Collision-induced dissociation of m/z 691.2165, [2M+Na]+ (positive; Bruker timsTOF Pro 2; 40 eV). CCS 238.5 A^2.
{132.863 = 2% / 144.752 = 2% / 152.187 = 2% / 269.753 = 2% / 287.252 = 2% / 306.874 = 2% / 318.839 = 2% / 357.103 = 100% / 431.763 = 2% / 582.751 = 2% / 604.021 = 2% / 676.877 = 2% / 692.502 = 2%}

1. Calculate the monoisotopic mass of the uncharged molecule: 334.1140
2. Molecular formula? C14H17F3N2O4
